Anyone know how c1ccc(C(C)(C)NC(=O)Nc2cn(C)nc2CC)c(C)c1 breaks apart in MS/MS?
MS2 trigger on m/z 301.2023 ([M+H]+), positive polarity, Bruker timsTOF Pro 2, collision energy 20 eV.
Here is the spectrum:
above 30% of base peak: m/z 301.2027 [C17H25N4O+]	152.0822 [C7H10N3O+]
5-30%: m/z 133.1016 [C10H13+]	169.1088 [C7H13N4O+]
below 5%: m/z 126.1029 [C6H12N3+]
